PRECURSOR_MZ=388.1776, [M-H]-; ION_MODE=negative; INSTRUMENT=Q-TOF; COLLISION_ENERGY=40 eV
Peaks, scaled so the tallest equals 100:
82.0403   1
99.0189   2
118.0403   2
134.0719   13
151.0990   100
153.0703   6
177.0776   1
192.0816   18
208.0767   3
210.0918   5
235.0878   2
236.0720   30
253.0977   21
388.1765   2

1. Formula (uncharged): C22H23N5O2
2. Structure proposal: O=C(NCC(=O)N1CCCCC1c1nc[nH]n1)c1ccc(-c2ccccc2)cc1
3. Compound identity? N-{2-oxo-2-[2-(1H-1,2,4-triazol-3-yl)piperidin-1-yl]ethyl}-[1,1'-biphenyl]-4-carboxamide
